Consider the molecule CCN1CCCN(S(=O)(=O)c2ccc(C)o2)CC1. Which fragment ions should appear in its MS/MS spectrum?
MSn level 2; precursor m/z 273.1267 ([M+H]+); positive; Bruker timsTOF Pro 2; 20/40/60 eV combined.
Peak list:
strong (>30%): 191.0857 [C7H15N2O2S+] 273.1275 [C12H21N2O3S+]
medium (5-30%): 70.0653 [C4H8N+] 71.0727 [C4H9N+] 72.0806 [C4H10N+] 82.0651 [C5H8N+] 84.0807 [C5H10N+] 86.0964 [C5H12N+] 113.1074 [C6H13N2+] 127.1236 [C7H15N2+]
weak (<5%): 97.0289 98.0966 [C6H12N+] 99.0923 [C5H11N2+] 126.1154 [C7H14N2+] 144.9959 [C5H5O3S+] 193.0817
CCS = 158.2
